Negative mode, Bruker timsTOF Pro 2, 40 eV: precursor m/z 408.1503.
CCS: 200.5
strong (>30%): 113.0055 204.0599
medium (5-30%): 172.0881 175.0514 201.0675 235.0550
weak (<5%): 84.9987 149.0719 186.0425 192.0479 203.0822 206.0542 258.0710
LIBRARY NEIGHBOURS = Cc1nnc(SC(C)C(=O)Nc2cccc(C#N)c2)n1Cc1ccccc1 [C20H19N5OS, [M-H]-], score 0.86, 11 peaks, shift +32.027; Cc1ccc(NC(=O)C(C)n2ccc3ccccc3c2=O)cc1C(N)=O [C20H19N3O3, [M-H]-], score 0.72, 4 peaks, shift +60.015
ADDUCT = [M-H]-
FORMULA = C21H23N5O2S
PRECURSOR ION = C21H22N5O2S-
FRAGMENTS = 235.0550 C11H11N2O2S-; 204.0599 C10H10N3S-; 203.0822 C11H11N2O2-; 175.0514 C9H7N2O2-; 172.0881 C10H10N3-; 149.0719 C8H9N2O-
SMILES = c1cc(NC(=O)C(C)Sc2nnc(C)n2Cc2ccccc2)ccc1NC(C)=O
NAME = 2-[(4-benzyl-5-methyl-4H-1,2,4-triazol-3-yl)sulfanyl]-N-(4-acetamidophenyl)propanamide
